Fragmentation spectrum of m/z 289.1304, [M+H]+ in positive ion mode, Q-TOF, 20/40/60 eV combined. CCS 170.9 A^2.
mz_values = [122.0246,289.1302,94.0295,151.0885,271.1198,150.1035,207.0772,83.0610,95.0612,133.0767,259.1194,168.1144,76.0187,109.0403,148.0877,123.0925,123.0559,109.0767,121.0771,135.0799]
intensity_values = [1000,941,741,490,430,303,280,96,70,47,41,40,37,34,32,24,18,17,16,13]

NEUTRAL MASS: 288.1222
FORMULA: C14H16N4O3
SMILES: c1cnn(C)c1C1OCCC1NC(=O)c1cncc(O)c1
